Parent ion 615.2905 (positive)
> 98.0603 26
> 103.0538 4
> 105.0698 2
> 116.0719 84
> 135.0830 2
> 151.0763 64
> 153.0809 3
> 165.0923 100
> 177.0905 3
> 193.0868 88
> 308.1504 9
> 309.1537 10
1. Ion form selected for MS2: [2M+H]+
2. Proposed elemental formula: C16H21NO5
3. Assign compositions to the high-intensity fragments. 193.0868 C11H13O3+, 165.0923 C10H13O2+, 151.0763 C9H11O2+, 116.0719 C5H10NO2+, 98.0603 C5H8NO+
4. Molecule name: 1-[3-(3,5-dimethoxyphenyl)propanoyl]pyrrolidine-3-carboxylic acid
5. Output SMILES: COc1cc(CCC(=O)N2CCC(C(=O)O)C2)cc(OC)c1
6. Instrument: Bruker timsTOF Pro 2
7. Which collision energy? 60 eV
8. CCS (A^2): 241.3
